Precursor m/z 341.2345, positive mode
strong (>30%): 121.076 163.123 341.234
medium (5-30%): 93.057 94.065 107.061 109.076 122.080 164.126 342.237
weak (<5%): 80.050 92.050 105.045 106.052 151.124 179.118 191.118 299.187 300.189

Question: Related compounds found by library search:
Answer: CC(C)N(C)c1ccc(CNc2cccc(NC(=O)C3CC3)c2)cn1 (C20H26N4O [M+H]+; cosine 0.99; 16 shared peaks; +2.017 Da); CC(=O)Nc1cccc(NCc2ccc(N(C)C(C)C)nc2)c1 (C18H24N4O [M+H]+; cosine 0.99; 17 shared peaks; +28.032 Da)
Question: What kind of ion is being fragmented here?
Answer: [M+H]+
Question: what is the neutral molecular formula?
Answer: C20H28N4O
Question: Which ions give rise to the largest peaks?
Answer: 163.123 C10H15N2+, 121.076 C7H9N2+, 93.057 C6H7N+
Question: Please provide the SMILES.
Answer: CC(C)C(=O)Nc1cccc(NCc2ccc(N(C)C(C)C)nc2)c1
Question: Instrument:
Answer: Bruker timsTOF Pro 2
Question: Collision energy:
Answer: 20/40/60 eV combined
Question: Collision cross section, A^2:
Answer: 183.1
